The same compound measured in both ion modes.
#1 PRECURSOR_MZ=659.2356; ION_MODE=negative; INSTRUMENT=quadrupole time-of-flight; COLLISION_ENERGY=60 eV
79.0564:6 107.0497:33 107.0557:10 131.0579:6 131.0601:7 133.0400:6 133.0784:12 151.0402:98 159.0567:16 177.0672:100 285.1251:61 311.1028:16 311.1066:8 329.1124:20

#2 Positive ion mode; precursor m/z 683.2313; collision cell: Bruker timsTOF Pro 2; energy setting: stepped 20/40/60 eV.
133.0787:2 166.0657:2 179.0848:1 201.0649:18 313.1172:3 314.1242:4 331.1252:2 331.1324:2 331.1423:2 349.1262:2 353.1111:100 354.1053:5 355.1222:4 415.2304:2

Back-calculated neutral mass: 330.1214 from 659.2356 as [2M-H]-, 330.1210 from 683.2313 as [2M+Na]+.
Formula	C17H18N2O5
Fragments	from the [2M+Na]+ precursor, 353.1111 C17H18N2NaO5+; 313.1172 C17H17N2O4+; 201.0649 C11H9N2O2+
Smiles	O=C(O)C1CC=CCC1C(=O)Nc1ccc(N2CCOC2=O)cc1
